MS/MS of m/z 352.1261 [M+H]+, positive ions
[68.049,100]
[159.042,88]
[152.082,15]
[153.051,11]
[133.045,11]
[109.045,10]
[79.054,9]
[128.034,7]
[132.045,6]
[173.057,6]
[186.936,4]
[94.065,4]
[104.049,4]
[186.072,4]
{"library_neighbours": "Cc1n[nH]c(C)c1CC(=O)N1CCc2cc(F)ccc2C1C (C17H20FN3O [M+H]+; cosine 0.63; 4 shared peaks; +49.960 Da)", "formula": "C17H16F3N3O2", "smiles": "o1cnc(C(=O)NCc2cccc(C(F)(F)F)c2)c1C1C2CNC1C2", "instrument": "Orbitrap ID-X", "collision_energy": "60% (normalized)"}
